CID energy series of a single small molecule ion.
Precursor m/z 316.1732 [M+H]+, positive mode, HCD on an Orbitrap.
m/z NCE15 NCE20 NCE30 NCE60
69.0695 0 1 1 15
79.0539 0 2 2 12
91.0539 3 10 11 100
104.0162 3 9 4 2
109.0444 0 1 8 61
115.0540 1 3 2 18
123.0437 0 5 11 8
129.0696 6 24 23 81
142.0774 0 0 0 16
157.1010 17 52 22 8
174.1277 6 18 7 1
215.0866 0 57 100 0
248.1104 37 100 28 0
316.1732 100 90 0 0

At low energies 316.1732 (C19H26NOS+) dominates the spectrum; 91.0539 (C7H7+) does so at high energies.
fragments	248.1104 C14H18NOS+, 174.1277 C12H16N+, 157.1010 C12H13+, 142.0774 C11H10+, 129.0696 C10H9+, 115.0540 C9H7+, 91.0539 C7H7+, 79.0539 C6H7+
formula	C19H25NOS
smiles	O=C(CSC1CCCC1)N1CC2(CC(c3ccccc3)C2)C1
